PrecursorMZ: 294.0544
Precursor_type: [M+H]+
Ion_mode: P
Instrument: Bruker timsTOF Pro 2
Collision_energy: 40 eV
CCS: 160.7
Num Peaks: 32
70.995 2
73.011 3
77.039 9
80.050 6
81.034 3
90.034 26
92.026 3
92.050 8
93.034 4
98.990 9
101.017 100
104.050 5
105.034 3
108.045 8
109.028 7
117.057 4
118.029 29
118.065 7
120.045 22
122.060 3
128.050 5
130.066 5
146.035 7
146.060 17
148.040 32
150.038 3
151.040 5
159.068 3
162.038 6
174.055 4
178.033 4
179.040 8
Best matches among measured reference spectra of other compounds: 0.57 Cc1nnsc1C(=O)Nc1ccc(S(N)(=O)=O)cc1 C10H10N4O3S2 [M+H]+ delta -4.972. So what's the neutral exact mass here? 293.0470. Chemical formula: C12H11N3O4S. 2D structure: Cc1nnsc1C(=O)Nc1cccc(OCC(=O)O)c1.
